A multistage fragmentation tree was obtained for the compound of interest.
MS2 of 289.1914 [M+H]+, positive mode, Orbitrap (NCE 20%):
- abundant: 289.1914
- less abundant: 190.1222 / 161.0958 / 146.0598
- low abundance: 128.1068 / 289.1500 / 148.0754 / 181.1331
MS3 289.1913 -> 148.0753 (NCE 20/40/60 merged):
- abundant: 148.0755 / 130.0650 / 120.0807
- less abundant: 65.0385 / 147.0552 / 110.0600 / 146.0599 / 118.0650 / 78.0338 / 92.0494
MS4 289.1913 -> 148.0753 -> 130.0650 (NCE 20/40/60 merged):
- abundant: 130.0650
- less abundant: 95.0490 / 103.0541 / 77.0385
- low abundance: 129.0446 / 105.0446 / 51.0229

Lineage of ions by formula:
C17H25N2O2+ -(C8H15NO)-> C9H10NO+ -(H2O)-> C9H8N+
What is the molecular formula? C17H24N2O2. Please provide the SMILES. CCCC1(CO)CCN(C(=O)c2cccnc2C2CC2)C1.
